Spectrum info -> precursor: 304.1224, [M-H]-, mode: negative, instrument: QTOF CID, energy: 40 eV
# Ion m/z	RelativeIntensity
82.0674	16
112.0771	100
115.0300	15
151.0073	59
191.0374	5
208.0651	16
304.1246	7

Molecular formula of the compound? C16H20ClN3O. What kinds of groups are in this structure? lactam, aniline nitrogen, nitrile, benzene ring, aryl chloride. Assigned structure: N#Cc1ccc(NCCCN2CCCCCC2=O)cc1Cl.
